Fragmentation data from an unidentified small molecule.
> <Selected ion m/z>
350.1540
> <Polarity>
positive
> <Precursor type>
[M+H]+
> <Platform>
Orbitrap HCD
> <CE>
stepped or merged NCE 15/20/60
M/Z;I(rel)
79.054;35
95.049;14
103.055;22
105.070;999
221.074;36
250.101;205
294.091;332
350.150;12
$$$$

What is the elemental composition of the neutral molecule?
C17H23N3O3S
Substructures:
carbamate, thioether, benzene ring
Annotation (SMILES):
Cc1ccccc1CSc1nnc(CCNC(=O)OC(C)(C)C)o1
